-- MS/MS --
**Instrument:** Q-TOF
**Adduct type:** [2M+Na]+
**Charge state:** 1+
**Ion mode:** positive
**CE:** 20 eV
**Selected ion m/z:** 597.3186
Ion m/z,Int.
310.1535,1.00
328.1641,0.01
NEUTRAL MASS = 287.1634
FORMULA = C16H21N3O2
FRAGMENTS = 310.1535 C16H21N3NaO2+
